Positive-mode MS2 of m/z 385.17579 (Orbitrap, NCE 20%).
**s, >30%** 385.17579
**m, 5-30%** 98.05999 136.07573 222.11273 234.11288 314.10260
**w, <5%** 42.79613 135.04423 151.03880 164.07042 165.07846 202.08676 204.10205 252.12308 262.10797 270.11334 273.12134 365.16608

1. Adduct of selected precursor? [M+H]+
2. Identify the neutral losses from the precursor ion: C4H9N (pyrrolidine) to 314.10260
3. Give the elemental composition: C21H24N2O5
4. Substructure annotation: amide; methoxy; benzene ring; pyrrolidine
5. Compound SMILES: COc1ccc(NC(=O)COc2ccc(C(=O)N3CCCC3)cc2OC)cc1
